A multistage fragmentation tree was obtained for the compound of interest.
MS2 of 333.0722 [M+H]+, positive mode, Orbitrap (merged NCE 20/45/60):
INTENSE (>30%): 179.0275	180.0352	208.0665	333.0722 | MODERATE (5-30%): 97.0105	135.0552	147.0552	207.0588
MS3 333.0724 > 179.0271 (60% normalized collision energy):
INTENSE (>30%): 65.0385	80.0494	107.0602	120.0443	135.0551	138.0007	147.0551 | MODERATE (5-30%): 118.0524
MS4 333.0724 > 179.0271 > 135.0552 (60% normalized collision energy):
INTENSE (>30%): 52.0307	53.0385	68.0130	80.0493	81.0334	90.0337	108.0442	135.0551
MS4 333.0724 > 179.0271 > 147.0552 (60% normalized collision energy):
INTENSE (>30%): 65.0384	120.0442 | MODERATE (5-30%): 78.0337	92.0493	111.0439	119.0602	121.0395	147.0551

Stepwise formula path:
C16H17N2O2S2+ -(C8H10OS)-> C8H7N2OS+ -(CS)-> C7H7N2O+
C16H17N2O2S2+ -(C8H10OS)-> C8H7N2OS+ -(S)-> C8H7N2O+
{"formula": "C16H16N2O2S2", "smiles": "CCOc1ccc2c(c1)nc(SCC(=O)c1cccs1)n2C"}
